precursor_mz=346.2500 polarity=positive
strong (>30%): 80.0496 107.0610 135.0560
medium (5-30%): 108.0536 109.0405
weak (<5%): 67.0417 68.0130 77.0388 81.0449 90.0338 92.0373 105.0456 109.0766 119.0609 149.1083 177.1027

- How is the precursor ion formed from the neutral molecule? [M+H]+
- Candidate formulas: C19H36ClNO2 (-2.1 ppm), C20H31N3O2 (+3.2 ppm), C15H31F4N3O (+6.9 ppm), C25H31N (-8.5 ppm); 13 CHNOPSFCl formulas within 10 ppm
- Formula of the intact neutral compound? C20H31N3O2
- Product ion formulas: 177.1027 C10H13N2O+, 135.0560 C7H7N2O+, 107.0610 C6H7N2+, 80.0496 C5H6N+
- RDB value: 7
- Which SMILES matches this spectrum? CC(C)C1N(C(=O)c2cnn(C(C)C)c2C2CC2)CC12CCOCC2
- What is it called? 2-[5-cyclopropyl-1-(propan-2-yl)-1H-pyrazole-4-carbonyl]-1-(propan-2-yl)-7-oxa-2-azaspiro[3.5]nonane
- Instrument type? Bruker timsTOF Pro 2
- Energy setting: 60 eV
- Collision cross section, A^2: 189.3
